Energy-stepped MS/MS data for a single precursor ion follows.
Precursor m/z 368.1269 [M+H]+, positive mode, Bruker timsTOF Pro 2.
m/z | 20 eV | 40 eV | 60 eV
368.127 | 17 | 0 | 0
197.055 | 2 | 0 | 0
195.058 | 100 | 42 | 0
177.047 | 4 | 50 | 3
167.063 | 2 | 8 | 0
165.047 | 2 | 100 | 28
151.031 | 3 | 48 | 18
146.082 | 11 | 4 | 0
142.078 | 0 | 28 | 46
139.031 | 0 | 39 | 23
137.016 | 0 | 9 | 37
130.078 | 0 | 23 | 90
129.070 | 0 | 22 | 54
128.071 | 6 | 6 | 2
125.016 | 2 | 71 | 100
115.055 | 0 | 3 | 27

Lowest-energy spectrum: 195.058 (C11H12ClO+) on top. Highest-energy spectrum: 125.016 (C7H6Cl+) on top.
FORMULA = C18H22ClNO5
SMILES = C(=O)(O)CC1CN(C(=O)C2(c3cccc(Cl)c3)CCOCC2)CCO1
NAME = 2-{4-[4-(3-chlorophenyl)oxane-4-carbonyl]morpholin-2-yl}acetic acid
